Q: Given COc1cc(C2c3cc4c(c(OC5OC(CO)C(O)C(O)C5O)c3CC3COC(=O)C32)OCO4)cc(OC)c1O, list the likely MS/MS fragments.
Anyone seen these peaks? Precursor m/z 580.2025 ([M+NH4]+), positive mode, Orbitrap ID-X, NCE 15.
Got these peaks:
Mz=247.060 y=100.0 ann=C13H11O5+; Mz=383.113 y=9.7 ann=C21H19O7+; Mz=401.123 y=20.2 ann=C21H21O8+; Mz=409.113 y=94.5 ann=C19H21O10+
